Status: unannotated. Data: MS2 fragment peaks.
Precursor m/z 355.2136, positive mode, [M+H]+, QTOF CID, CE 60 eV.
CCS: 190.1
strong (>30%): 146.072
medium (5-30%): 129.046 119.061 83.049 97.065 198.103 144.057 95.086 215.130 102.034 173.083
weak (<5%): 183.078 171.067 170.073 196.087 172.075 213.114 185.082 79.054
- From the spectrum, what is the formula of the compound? C20H26N4O2
- Can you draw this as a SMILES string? CC(C(=O)Nc1nc2ccccc2nc1N1CCCC1)C1CCOCC1
